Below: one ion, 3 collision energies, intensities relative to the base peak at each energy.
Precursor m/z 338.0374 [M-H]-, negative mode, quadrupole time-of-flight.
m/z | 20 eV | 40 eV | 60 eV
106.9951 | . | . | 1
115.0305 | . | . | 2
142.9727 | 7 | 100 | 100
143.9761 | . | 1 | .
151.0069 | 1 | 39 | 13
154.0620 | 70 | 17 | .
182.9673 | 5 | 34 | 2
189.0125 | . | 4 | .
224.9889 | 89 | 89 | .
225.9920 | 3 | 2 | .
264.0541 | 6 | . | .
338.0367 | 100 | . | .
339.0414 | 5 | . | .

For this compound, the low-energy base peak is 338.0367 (C14H13ClN3O3S-) and the high-energy base peak is 142.9727 (C6H4ClS-).
{"formula": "C14H14ClN3O3S", "smiles": "O=C(CSc1ccccc1Cl)Nc1nnc(C2CCCO2)o1"}
